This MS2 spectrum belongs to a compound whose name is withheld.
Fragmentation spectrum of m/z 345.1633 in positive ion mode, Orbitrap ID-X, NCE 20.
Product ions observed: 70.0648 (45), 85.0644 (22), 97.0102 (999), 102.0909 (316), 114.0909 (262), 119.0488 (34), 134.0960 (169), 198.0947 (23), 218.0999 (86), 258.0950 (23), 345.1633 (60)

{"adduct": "[M+H]+", "neutral_mass": "344.1558", "precursor_ion": "C19H25N2O2S+", "fragments": "119.0488 C8H7O+; 114.0909 C6H12NO+; 102.0909 C5H12NO+; 97.0102 C5H5S+; 70.0648 C4H8N+", "formula": "C19H24N2O2S", "rdbe": "9", "groups": "urea; benzene ring; thiophene", "smiles": "Cc1ccc(NC(=O)N(Cc2cccs2)C2CCOCC2)cc1C"}
